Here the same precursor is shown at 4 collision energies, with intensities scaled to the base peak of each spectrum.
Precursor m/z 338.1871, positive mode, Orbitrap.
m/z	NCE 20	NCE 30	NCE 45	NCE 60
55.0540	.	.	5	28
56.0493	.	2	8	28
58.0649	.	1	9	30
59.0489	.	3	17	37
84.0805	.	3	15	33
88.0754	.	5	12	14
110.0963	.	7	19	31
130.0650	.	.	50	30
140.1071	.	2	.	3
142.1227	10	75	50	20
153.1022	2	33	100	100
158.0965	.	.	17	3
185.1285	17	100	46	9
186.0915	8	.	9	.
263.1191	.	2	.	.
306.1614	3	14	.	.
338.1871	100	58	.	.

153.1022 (C8H13N2O+) becomes the base peak at high energy, while 338.1871 (C17H25FN3O3+) holds that role at low energy.
{"adduct": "[M+H]+", "fragments": "306.1614 C16H21FN3O2+, 185.1285 C9H17N2O2+, 153.1022 C8H13N2O+, 142.1227 C8H16NO+, 110.0963 C7H12N+, 88.0754 C4H10NO+, 84.0805 C5H10N+, 59.0489 C3H7O+", "formula": "C17H24FN3O3", "smiles": "C1(NC(=O)C(=O)Nc2ccc(C)cc2F)CCN(CCOC)CC1"}
